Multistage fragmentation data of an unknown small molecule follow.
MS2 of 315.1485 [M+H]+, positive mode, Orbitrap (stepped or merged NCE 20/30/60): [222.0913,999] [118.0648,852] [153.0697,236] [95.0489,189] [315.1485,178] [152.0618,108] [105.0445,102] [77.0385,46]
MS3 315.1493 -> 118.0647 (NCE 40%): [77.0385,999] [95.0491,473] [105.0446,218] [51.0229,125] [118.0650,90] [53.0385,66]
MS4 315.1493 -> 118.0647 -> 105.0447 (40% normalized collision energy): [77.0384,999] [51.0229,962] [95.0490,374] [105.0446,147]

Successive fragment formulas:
C21H19N2O+ -(C13H11NO)-> C8H8N+
Q: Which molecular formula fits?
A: C21H18N2O
Q: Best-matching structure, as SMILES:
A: CC1=Nc2ccccc2C(O)(c2ccccc2)N1c1ccccc1
Q: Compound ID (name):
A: 2-methyl-3,4-diphenyl-3,4-dihydro-4-quinazolinol
